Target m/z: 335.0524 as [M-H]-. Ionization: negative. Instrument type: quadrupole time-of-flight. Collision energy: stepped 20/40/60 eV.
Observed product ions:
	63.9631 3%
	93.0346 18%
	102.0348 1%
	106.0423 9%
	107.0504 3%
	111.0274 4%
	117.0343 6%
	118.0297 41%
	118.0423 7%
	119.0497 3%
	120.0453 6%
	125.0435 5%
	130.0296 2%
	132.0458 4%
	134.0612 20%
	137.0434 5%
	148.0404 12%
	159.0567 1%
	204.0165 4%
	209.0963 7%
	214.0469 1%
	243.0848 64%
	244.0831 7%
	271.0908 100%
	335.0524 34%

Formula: C15H16N2O3S2
Smiles: c1(CNS(=O)(=O)Cc2noc3ccccc23)sccc1CC
Name: 1-(1,2-benzoxazol-3-yl)-N-[(3-ethylthiophen-2-yl)methyl]methanesulfonamide
